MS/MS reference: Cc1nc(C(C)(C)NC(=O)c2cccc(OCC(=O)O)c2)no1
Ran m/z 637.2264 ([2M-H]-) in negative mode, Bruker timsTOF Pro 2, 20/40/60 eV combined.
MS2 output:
83.026=9.9 [C3H3N2O-]  176.073=9.3 [C10H10NO2-]  260.105=48.9 [C13H14N3O3-]  318.111=100.0 [C15H16N3O5-].
Ion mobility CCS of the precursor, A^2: 234.9
